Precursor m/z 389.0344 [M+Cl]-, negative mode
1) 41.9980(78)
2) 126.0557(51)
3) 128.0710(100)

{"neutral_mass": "354.0650", "candidate_formulas": "C15H16Cl2N4O2 (-0.1 ppm), C12H19ClN2O6S (-0.7 ppm), C10H13ClF2N6O4 (-1.4 ppm), C11H16F5O5P (-1.6 ppm), C11H8F6N6O (-3.9 ppm); 70 CHNOPSFCl formulas within 5 ppm", "formula": "C15H16Cl2N4O2", "fragments": "126.0557 C6H8NO2-; 41.9980 CNO-", "smiles": "NC(=O)C1(CNc2cnc3cc(Cl)c(Cl)cc3n2)CCOCC1", "instrument": "Orbitrap ID-X", "collision_energy": "NCE 60%"}
